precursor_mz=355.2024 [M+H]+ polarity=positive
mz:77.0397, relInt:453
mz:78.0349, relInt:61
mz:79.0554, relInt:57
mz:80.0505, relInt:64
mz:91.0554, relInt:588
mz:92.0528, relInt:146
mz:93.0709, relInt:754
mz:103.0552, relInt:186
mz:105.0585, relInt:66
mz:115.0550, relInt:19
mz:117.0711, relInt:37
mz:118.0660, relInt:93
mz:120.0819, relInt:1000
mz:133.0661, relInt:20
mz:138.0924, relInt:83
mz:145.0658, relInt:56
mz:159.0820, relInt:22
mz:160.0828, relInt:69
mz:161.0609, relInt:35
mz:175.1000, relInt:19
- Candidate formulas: C13H28ClFN6O2 (+1.4 ppm), C21H26N2O3 (+2.2 ppm), C19H23FN6 (-4.8 ppm), C15H27N6O2P (+5.1 ppm), C15H31ClN2O5 (+8.4 ppm); 44 CHNOPSFCl formulas within 10 ppm
- Which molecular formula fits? C21H26N2O3
- For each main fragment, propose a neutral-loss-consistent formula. 120.0819 C8H10N+, 93.0709 C7H9+, 91.0554 C7H7+
- Structure, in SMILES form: COc1cc2c(cc1OC)CCN(C(=O)c1ccc(C(C)C)cn1)CC2
- Which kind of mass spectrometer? Bruker timsTOF Pro 2
- CE: 60 eV
- CCS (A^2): 181.4
